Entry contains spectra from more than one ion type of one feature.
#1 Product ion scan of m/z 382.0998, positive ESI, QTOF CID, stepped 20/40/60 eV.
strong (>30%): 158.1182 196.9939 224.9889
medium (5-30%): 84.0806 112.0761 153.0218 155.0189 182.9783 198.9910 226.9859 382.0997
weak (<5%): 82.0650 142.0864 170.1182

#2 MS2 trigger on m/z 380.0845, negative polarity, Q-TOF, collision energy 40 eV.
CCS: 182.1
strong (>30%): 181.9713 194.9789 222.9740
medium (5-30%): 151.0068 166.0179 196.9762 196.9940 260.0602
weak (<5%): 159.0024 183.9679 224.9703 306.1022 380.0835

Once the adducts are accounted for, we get 381.0925 from 382.0998 as [M+H]+; 381.0918 from 380.0845 as [M-H]-.
1. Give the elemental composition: C17H20ClN3O3S
2. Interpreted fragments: from the [M-H]- precursor, 222.9740 C9H4ClN2OS-; 196.9940 C8H6ClN2S-; 194.9789 C8H4ClN2S-; 181.9713 C7H3ClN2S-; 151.0068 C7H4ClN2-
3. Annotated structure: CCOC(=O)C1CCCN(C(=O)CSc2nc3cc(Cl)ccc3[nH]2)C1
4. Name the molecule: ethyl 1-{2-[(5-chloro-1H-1,3-benzodiazol-2-yl)sulfanyl]acetyl}piperidine-3-carboxylate
